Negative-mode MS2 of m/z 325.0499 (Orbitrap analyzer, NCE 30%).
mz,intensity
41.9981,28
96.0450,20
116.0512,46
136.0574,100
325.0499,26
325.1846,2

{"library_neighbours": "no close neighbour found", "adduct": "[M-H]-", "candidate_formulas": "C11H16F2N2O3S2 (+0.4 ppm), C7H12F5N4O3P (+1.4 ppm), C13H20ClFO2S2 (-1.7 ppm), C10H12F2N2O8 (+3.1 ppm), C14H15FN2O2S2 (+3.9 ppm); 48 CHNOPSFCl formulas within 5 ppm", "formula": "C11H16F2N2O3S2", "precursor_ion": "C11H15F2N2O3S2-", "diagnostic_ions": "41.9981 = cyanate", "rdbe": "4", "smiles": "Cc1ncsc1CCS(=O)(=O)NC(=O)C(C)C(C)(F)F"}
